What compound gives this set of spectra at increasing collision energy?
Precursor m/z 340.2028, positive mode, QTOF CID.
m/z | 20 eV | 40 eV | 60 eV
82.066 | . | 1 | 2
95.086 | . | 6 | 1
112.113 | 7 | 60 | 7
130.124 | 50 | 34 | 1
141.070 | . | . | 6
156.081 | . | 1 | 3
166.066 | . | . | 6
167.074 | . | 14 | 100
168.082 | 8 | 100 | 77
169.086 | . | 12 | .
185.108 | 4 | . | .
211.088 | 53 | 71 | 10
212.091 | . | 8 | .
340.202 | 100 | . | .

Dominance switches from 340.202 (C20H26N3O2+) to 167.074 (C12H9N+) across the collision energy range.
Q: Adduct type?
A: [M+H]+
Q: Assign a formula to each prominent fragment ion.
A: 211.088 C13H11N2O+, 168.082 C12H10N+, 167.074 C12H9N+, 130.124 C7H16NO+, 112.113 C7H14N+
Q: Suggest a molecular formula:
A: C20H25N3O2
Q: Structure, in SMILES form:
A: CC1CN(C(=O)NCc2cccc(-c3ccccn3)c2)CC(C)(C)O1
